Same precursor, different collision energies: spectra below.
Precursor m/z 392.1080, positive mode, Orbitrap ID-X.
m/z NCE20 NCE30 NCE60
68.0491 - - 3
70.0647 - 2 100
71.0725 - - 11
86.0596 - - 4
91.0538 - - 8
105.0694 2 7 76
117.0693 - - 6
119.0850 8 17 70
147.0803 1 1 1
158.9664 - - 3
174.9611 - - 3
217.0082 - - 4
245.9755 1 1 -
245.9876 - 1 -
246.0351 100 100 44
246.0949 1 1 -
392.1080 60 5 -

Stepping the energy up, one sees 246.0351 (C10H13ClNO2S+) lose its lead to 70.0647 (C4H8N+).
Which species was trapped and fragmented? [M+H]+
What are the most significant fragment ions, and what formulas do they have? 246.0351 C10H13ClNO2S+; 119.0850 C9H11+; 105.0694 C8H9+; 71.0725 C4H9N+; 70.0647 C4H8N+
Suggest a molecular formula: C20H22ClNO3S
What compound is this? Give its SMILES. Cc1ccccc1CCC(=O)N1CCC(S(=O)(=O)c2ccc(Cl)cc2)C1
